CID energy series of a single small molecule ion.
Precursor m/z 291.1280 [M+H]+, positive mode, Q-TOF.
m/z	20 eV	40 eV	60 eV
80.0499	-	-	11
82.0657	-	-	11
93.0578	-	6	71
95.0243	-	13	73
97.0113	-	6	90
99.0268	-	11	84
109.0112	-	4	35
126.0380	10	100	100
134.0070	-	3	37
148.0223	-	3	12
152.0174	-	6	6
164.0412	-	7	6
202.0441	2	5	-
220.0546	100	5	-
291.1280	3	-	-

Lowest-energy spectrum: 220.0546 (C10H10N3OS+) on top. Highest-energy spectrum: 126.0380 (C6H8NS+) on top.
Question: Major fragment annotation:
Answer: 220.0546 C10H10N3OS+, 148.0223 C8H6NS+, 134.0070 C7H4NS+, 126.0380 C6H8NS+, 109.0112 C6H5S+, 99.0268 C5H7S+, 97.0113 C5H5S+, 95.0243 C4H3N2O+
Question: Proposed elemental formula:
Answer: C14H18N4OS
Question: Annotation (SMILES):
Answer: O=C(NCC(c1cccs1)N1CCCC1)c1ncc[nH]1
